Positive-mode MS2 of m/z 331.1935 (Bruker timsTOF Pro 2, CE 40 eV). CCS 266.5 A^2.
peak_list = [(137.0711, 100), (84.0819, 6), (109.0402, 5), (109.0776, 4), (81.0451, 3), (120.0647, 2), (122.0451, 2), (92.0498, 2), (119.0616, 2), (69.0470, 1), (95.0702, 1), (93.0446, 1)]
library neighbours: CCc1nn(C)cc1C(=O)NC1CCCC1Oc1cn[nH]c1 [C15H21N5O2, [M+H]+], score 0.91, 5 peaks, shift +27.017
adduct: [M+H]+
candidate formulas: C18H23FN4O (+1.9 ppm), C18H31FS2 (+3.3 ppm), C20H26O4 (+9.4 ppm); 30 CHNOPSFCl formulas within 10 ppm
formula: C18H23FN4O
smiles: CC(C)c1[nH]ncc1C(=O)N1CCC(Nc2ccccc2F)CC1
